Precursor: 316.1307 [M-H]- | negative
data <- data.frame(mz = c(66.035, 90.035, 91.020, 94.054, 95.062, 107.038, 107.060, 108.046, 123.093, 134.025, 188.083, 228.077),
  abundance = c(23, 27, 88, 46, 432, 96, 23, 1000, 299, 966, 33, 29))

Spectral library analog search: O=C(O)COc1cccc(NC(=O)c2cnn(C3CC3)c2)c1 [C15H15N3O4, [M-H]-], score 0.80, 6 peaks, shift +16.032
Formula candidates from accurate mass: C16H19N3O4 (+1.3 ppm), C10H20N7O3P (+4.6 ppm), C11H19F4N3O3 (+5.4 ppm), C16H20ClN5 (-8.7 ppm); 41 CHNOPSFCl formulas within 10 ppm
Formula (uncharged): C16H19N3O4
What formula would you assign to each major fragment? 134.025 C7H4NO2-; 108.046 C6H6NO-; 95.062 C5H7N2-
Proposed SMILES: CCn1nc(C)c(C(=O)Nc2cccc(OCC(=O)O)c2)c1C
What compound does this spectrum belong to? 2-[3-(1-ethyl-3,5-dimethyl-1H-pyrazole-4-amido)phenoxy]acetic acid
Instrument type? Bruker timsTOF Pro 2
Collision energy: 60 eV
CCS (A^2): 171.8
